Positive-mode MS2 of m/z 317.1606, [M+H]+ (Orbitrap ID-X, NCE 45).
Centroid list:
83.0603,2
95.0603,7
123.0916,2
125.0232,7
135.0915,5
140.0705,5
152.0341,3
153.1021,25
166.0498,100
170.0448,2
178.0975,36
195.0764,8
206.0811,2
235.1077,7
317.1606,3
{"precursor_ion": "C16H21N4O3+", "fragments": "235.1077 C12H15N2O3+, 195.0764 C9H11N2O3+, 178.0975 C9H12N3O+, 166.0498 C8H8NO3+, 153.1021 C8H13N2O+", "formula": "C16H20N4O3", "rdbe": "9", "smiles": "c1c(C)cnn1CC1CN(C(=O)c2cn(C)c(=O)cc2OC)C1"}
